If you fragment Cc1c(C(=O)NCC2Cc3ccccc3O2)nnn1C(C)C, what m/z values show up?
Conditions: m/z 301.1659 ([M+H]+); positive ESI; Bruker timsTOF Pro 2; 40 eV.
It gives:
105.0703 (999, C8H9+), 133.0650 (881, C9H9O+), 107.0495 (526, C7H7O+), 110.0353 (455, C4H4N3O+), 84.0812 (418), 152.0822 (283, C7H10N3O+), 131.0493 (281, C9H7O+), 96.0811 (182)
Collision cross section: 171.6
